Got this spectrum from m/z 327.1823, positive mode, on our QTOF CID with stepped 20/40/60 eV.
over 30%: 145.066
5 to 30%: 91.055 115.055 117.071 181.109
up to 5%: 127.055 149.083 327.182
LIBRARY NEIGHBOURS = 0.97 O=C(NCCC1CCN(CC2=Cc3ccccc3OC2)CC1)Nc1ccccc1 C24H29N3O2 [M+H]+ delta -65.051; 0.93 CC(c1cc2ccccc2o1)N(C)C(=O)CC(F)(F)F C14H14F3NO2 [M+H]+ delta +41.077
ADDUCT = [M+H]+
CANDIDATE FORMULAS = C18H22N4O2 (+2.3 ppm), C17H27ClN2O2 (-3.3 ppm), C17H26O6 (+6.4 ppm); 33 CHNOPSFCl formulas within 10 ppm
FORMULA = C18H22N4O2
RDBE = 10
GROUPS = methoxy, tertiary amine, benzene ring, pyrrolidine
SMILES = COC1CC(c2nc(C)n[nH]2)N(CC2=Cc3ccccc3OC2)C1
NAME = 5-[(2S,4R)-1-[(2H-chromen-3-yl)methyl]-4-methoxypyrrolidin-2-yl]-3-methyl-1H-1,2,4-triazole
